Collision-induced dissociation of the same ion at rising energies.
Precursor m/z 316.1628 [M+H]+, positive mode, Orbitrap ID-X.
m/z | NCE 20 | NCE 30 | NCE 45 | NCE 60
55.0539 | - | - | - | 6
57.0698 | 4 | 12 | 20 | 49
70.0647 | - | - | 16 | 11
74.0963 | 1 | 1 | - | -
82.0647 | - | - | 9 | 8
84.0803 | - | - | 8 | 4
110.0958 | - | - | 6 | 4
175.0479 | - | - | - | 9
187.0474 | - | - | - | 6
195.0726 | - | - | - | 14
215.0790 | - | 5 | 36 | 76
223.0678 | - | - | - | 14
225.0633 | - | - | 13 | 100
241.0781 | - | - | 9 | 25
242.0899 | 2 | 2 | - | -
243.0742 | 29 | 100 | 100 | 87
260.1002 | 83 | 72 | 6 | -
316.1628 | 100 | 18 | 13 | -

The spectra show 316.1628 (C15H21F3N3O+) as the strongest signal at low energy, with 225.0633 (C11H8F3N2+) taking its place at high energy.
{"fragments": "260.1002 C11H13F3N3O+, 243.0742 C11H10F3N2O+, 225.0633 C11H8F3N2+, 223.0678 C11H9F2N2O+, 215.0790 C10H10F3N2+, 195.0726 C10H9F2N2+, 70.0647 C4H8N+, 57.0698 C4H9+", "formula": "C15H20F3N3O", "smiles": "CC(C)(C)NC(=O)C1CCN(c2cccc(C(F)(F)F)n2)C1"}
